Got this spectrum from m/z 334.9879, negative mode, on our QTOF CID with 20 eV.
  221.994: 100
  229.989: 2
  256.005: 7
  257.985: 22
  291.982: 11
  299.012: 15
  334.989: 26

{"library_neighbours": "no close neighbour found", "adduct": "[M-H]-", "neutral_mass": "335.9947", "candidate_formulas": "C12H8ClF3N2O2S (+1.4 ppm), C10H10ClF4O4P (+3.1 ppm), C8H7ClFN6O4P (+3.8 ppm), C9H9ClN4O6S (+6.1 ppm), C12H3ClF2N6O2 (-6.6 ppm); 113 CHNOPSFCl formulas within 10 ppm", "formula": "C12H8ClF3N2O2S", "fragments": "299.012 C12H6F3N2O2S-; 221.994 C8H4ClF3NO-", "rdbe": "8", "groups": "amide, benzene ring, thiazole, trifluoromethyl, aryl chloride", "smiles": "O=C(NCc1csc(=O)[nH]1)c1ccc(C(F)(F)F)cc1Cl"}
